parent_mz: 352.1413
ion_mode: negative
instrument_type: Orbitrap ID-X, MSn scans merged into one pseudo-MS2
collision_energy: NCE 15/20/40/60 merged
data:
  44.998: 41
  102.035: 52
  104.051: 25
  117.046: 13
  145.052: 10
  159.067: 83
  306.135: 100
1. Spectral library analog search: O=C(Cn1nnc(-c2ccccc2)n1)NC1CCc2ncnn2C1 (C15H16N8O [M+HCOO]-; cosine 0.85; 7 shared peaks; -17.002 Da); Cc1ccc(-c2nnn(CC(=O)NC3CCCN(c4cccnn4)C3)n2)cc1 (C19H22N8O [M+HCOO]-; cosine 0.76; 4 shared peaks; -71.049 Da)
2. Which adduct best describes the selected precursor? [M+HCOO]-
3. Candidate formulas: C9H18F5N5O (-0.2 ppm), C17H17N5O (-0.7 ppm), C11H22ClF4N3 (-2.4 ppm), C14H23F2NO2S (+4.4 ppm), C14H18FN5O2 (-4.4 ppm); 12 CHNOPSFCl formulas within 5 ppm
4. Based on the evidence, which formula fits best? C17H17N5O
5. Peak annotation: 306.135 C17H16N5O-, 159.067 C8H7N4-, 145.052 C7H5N4-, 104.051 C7H6N-, 102.035 C7H4N-
6. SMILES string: CC(NC(=O)Cn1nnc(-c2ccccc2)n1)c1ccccc1
